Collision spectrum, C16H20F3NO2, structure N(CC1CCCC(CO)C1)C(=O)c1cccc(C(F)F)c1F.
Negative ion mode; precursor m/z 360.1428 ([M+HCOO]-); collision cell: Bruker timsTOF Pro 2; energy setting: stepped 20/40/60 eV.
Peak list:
strong (>30%):
125.021; 145.027; 294.131; 314.137
weak (<5%):
105.015; 140.109; 168.103
CCS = 181.3
